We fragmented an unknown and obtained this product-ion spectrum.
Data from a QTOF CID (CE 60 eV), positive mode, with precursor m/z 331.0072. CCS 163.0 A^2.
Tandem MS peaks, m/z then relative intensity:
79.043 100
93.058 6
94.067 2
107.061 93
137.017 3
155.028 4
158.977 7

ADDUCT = [M+H]+
FORMULA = C13H12Cl2N2O2S
GROUPS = sulfonamide, benzene ring, pyridine, aryl chloride
SMILES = O=S(=O)(Cc1ccc(Cl)c(Cl)c1)NCc1cccnc1
NAME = 1-(3,4-dichlorophenyl)-N-[(pyridin-3-yl)methyl]methanesulfonamide
